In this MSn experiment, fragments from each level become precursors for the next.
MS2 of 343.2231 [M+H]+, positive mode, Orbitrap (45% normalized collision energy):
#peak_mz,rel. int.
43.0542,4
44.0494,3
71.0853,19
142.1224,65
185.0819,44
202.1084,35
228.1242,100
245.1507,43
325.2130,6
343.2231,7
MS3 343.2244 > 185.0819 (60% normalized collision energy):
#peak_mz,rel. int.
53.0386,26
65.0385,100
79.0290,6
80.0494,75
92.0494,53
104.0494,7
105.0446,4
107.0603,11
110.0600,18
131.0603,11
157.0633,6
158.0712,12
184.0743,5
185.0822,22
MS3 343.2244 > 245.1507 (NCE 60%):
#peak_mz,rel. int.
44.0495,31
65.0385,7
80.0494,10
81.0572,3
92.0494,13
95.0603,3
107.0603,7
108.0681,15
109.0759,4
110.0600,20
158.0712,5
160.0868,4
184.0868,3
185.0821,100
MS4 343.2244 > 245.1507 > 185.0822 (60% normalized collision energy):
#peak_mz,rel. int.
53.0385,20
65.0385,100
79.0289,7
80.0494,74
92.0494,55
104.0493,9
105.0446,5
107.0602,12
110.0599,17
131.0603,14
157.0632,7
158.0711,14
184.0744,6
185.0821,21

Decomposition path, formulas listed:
C18H27N6O+ -(C8H18N2O)-> C10H9N4+
C18H27N6O+ -(C6H10O)-> C12H17N6+ -(C2H8N2)-> C10H9N4+
Question: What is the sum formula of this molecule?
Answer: C18H26N6O
Question: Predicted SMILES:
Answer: O=C(NCCNc1ccc(Nc2cccc(C)n2)nn1)C(CC)CC
